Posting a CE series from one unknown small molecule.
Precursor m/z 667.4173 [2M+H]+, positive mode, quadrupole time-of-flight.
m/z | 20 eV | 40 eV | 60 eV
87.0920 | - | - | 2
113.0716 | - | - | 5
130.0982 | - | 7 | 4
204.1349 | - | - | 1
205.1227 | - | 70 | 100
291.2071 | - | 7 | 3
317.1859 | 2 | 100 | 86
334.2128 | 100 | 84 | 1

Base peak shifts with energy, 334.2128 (C18H28N3O3+) first, then 205.1227 (C13H17O2+) at the top of the ramp.
Major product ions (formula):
334.2128 C18H28N3O3+, 317.1859 C18H25N2O3+, 205.1227 C13H17O2+
What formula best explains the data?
C18H27N3O3
Translate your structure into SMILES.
CC(C)c1cc(C(=O)NC2CCN(C(N)=O)C2)c(O)c(C(C)C)c1
